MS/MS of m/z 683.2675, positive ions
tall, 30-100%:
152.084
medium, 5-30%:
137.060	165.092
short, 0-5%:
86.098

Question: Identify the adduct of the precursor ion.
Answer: [2M+H]+
Question: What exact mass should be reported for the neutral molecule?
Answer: 341.1297
Question: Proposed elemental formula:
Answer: C16H23NO5S
Question: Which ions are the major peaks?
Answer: 152.084 C9H12O2+; 137.060 C8H9O2+; 86.098 C5H12N+
Question: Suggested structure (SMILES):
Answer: COc1cc(C)c(S(=O)(=O)CC(=O)NC2CCCC2)cc1OC
Question: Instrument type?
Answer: Bruker timsTOF Pro 2
Question: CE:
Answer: 60 eV
Question: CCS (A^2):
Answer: 258.3
